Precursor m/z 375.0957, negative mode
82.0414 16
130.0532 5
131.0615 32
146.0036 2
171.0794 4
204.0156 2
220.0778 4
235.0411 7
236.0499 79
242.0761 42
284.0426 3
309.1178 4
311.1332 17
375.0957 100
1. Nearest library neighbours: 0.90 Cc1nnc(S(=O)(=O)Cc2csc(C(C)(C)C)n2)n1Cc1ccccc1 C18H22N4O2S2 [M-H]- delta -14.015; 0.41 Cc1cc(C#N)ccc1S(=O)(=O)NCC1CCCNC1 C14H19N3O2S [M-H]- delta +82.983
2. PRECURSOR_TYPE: [M-H]-
3. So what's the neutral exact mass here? 376.1028
4. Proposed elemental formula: C17H20N4O2S2
5. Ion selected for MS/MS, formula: C17H19N4O2S2-
6. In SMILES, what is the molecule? CCCc1nc(CS(=O)(=O)c2nnc(C)n2Cc2ccccc2)cs1
7. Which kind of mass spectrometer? Bruker timsTOF Pro 2
8. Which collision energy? 20 eV
9. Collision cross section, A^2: 188.4
